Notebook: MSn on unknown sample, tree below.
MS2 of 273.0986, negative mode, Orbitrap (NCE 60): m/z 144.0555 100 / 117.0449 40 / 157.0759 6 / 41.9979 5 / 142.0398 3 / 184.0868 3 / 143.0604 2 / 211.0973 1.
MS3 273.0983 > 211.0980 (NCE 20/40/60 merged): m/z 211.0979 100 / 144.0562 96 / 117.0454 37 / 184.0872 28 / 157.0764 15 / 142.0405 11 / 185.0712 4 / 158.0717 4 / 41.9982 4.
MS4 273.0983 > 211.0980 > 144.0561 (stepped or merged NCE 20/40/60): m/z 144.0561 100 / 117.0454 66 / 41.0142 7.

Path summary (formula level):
C13H13N4O3- -(CH2O3)-> C12H11N4- -(C4H5N)-> C8H6N3-
1. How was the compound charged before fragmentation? [M-H]-
2. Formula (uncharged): C13H14N4O3
3. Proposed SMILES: NC(=O)CCC(Nc1ncnc2ccccc12)C(=O)O
